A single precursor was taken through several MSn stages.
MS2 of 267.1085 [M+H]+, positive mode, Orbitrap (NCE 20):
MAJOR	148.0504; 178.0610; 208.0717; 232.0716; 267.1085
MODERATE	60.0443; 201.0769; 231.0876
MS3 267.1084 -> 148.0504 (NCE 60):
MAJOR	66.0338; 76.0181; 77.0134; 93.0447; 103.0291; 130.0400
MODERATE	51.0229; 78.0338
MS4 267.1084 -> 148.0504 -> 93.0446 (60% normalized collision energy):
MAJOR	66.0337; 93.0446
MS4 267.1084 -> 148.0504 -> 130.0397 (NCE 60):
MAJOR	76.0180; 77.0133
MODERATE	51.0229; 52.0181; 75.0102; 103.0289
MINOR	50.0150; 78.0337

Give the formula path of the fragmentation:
C11H15N4O4+ -(C4H9NO3)-> C7H6N3O+ -(C2HNO)-> C5H5N2+
C11H15N4O4+ -(C4H9NO3)-> C7H6N3O+ -(H2O)-> C7H4N3+
formula	C11H14N4O4
class	Organoheterocyclic compounds > Pyrrolopyrimidines
smiles	N1C(CO)C(O)C(O)C1c1c[nH]c2c(=O)nc[nH]c12
name	Forodesine
